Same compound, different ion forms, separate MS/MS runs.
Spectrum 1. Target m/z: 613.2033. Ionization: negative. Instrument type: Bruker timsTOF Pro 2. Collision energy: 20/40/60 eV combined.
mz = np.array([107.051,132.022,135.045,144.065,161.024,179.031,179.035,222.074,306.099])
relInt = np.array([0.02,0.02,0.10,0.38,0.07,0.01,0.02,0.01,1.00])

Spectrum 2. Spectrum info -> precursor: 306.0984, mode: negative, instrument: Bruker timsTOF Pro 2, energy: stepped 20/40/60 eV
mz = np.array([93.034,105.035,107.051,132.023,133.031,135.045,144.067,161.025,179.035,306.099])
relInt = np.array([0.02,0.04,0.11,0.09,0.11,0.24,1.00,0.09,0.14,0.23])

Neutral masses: 307.1053 from 613.2033 as [2M-H]-; 307.1057 from 306.0984 as [M-H]-.
- From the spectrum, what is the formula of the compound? C15H17NO6
- MS2 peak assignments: from the [M-H]- precursor, 144.067 C6H10NO3-, 135.045 C8H7O2-, 133.031 C8H5O2-, 132.023 C8H4O2-, 107.051 C7H7O-
- Compound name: 2-{4-[2-(1,3-dioxaindan-5-yl)acetyl]morpholin-2-yl}acetic acid
- What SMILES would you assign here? c1(CC(=O)N2CCOC(CC(=O)O)C2)ccc2c(c1)OCO2
